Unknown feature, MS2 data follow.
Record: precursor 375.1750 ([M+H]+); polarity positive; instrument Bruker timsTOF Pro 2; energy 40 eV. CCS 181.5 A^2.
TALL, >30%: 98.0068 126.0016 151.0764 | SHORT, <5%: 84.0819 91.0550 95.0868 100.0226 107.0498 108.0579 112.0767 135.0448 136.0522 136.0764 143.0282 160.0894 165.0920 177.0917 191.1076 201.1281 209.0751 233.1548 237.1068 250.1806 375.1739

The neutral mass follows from [M+H]+ as 375.1750 - 1.0073 = 374.1677 Da.
Of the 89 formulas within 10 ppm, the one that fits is C20H26N2O3S (+3.5 ppm, RDBE 9).
Explaining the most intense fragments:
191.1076 C12H15O2+, loss of C8H12N2OS
177.0917 C11H13O2+, loss of C9H14N2OS
151.0764 C9H11O2+, loss of C11H16N2OS
126.0016 C5H4NOS+, loss of C15H23NO2
98.0068 C4H4NS+, loss of C16H23NO3
95.0868 C7H11+, loss of C13H16N2O3S
Substructure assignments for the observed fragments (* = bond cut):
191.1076 *CC(*)CCc1ccc(OC)c(OC)c1
177.0917 *C(*)CCc1ccc(OC)c(OC)c1
151.0764 *Cc1ccc(OC)c(OC)c1
126.0016 *C(=O)c1cnc(C)s1
Annotation: COc1ccc(CCC2CCCCN2C(=O)c2cnc(C)s2)cc1OC, C20H26N2O3S
